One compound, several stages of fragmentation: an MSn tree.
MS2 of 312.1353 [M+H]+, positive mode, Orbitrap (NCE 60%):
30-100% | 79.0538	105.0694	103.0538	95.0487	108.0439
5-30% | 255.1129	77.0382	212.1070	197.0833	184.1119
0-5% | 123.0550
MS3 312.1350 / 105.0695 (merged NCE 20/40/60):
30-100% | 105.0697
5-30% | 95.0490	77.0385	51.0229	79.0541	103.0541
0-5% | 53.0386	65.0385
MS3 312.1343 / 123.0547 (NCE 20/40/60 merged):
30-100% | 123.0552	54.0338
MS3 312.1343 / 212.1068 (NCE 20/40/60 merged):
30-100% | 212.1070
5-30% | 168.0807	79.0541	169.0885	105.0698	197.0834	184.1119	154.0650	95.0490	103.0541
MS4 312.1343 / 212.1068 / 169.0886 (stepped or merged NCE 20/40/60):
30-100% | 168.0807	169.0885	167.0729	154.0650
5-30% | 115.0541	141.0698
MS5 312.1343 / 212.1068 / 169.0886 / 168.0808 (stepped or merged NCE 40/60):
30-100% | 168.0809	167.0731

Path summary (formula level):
C17H18N3O3+, minus C9H9N3O3 gives C8H9+
C17H18N3O3+, minus C11H11NO2 gives C6H7N2O+
C17H18N3O3+, minus C3H4N2O2 gives C14H14NO+, minus C2H3O gives C12H11N+, minus H gives C12H10N+
MolecularFormula: C17H17N3O3
Best-matching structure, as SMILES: Cc1ccc(C)c(Oc2ccc(CN3C(=O)CNC3=O)cn2)c1
